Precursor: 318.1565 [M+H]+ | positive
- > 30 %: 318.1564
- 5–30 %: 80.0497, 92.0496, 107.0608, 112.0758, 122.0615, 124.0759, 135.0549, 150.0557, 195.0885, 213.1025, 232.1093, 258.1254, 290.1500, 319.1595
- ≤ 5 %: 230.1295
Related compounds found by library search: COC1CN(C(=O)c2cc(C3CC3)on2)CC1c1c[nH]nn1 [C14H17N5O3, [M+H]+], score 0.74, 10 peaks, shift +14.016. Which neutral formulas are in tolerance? C14H27Cl2F2N (+1.1 ppm), C8H25ClN7O2P (-1.1 ppm), C15H19N5O3 (+1.4 ppm), C10H22F3N5OS (-1.6 ppm), C11H25ClFN3O4 (-8.0 ppm); 31 CHNOPSFCl formulas within 10 ppm. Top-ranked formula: C15H19N5O3. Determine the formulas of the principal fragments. 195.0885 C8H11N4O2+, 150.0557 C8H8NO2+, 135.0549 C7H7N2O+, 124.0759 C7H10NO+, 122.0615 C7H8NO+, 112.0758 C6H10NO+, 107.0608 C6H7N2+, 80.0497 C5H6N+. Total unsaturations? 9. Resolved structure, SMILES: COC1CN(C(=O)c2noc3c2CCCC3)CC1c1c[nH]nn1. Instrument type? Bruker timsTOF Pro 2. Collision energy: 20 eV. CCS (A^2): 174.8.
